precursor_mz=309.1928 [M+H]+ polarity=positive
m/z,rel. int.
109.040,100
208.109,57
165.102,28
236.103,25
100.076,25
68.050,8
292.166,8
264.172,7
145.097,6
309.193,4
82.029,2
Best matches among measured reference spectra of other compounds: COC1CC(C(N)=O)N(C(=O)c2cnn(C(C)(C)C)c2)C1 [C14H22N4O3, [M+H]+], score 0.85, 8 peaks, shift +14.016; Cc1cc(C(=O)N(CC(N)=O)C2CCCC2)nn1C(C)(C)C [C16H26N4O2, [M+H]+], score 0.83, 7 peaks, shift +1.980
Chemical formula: C15H24N4O3
Moieties: amide, methoxy, pyrrolidine, pyrazole
Identify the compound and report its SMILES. COC1CC(C(N)=O)N(C(=O)c2cn(C(C)(C)C)nc2C)C1
Instrument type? Bruker timsTOF Pro 2
CE: stepped 20/40/60 eV
CCS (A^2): 175.2
